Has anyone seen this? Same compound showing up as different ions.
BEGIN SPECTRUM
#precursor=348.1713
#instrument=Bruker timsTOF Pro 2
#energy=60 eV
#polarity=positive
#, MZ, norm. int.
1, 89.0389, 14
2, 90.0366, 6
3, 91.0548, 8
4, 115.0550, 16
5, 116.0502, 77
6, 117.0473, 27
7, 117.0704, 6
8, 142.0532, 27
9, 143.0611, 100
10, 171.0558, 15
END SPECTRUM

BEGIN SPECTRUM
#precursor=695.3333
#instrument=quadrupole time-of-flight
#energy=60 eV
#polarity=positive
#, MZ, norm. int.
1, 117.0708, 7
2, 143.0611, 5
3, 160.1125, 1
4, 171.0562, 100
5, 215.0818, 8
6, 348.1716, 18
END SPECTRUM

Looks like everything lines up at 347.1640 from 348.1713 as [M+H]+; 347.1630 from 695.3333 as [2M+H]+ neutral.
What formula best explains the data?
C21H21N3O2
Give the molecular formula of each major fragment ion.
from the [2M+H]+ precursor, 348.1716 C21H22N3O2+, 215.0818 C12H11N2O2+, 171.0562 C10H7N2O+, 143.0611 C9H7N2+, 117.0708 C9H9+
Structure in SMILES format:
O=C(c1cccc(-n2cccn2)c1)N1CCOC(Cc2ccccc2)C1
Identify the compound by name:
2-benzyl-4-[3-(1H-pyrazol-1-yl)benzoyl]morpholine
